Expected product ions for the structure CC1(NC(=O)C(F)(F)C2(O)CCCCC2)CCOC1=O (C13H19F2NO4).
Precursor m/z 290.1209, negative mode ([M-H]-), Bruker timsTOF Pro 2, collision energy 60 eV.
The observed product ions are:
# Tall (>30%)
93.0159 [C3H3F2O-] / 134.0424 [C5H6F2NO-]
# Medium (5-30%)
86.9885 [C3FO2-] / 94.0114 [C2H2F2NO-] / 94.9945 / 127.0065 / 128.0156 [C5H3FNO2-]
# Short (<5%)
79.0027 / 95.0504 / 107.0300 / 108.0461 / 109.0641 [C7H9O-]
CCS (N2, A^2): 162.0
